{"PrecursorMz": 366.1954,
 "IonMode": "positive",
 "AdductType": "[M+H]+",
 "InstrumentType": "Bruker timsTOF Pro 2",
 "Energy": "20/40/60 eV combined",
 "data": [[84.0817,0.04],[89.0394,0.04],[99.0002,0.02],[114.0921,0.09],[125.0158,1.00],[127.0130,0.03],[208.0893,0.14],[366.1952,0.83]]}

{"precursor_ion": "C19H29ClN3O2+", "formula": "C19H28ClN3O2", "groups": "amide; tertiary amine; benzene ring; piperidine; morpholine; aryl chloride", "smiles": "CCN1CCOC(C(=O)NC2CCN(Cc3ccc(Cl)cc3)CC2)C1"}
